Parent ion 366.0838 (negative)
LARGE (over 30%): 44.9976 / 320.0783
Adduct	[M+HCOO]-
Formula	C16H19NO2S2
Fragments	320.0783 C16H18NO2S2-
Groups	amide; thiophene
Smiles	Cc1csc(C(=O)NC(c2cccs2)C2CCOCC2)c1
Instrument	Orbitrap ID-X
Collision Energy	NCE 15
